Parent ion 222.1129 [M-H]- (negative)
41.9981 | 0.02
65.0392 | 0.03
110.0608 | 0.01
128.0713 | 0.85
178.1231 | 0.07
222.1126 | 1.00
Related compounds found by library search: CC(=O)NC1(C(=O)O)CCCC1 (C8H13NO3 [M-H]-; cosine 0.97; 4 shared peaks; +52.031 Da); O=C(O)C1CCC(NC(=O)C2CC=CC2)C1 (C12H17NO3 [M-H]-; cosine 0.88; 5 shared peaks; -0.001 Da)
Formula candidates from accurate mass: C7H18ClN5O (+0.8 ppm), C6H18N5O2P (+1.6 ppm), C12H17NO3 (-3.0 ppm); 4 CHNOPSFCl formulas within 5 ppm
Molecular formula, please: C12H17NO3
Detected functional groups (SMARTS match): carboxylic acid; amide
2D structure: O=C(NC1(C(=O)O)CCCC1)C1CC=CC1
Instrument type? Orbitrap ID-X, MSn scans merged into one pseudo-MS2
Which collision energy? NCE 20/30/40/60 merged
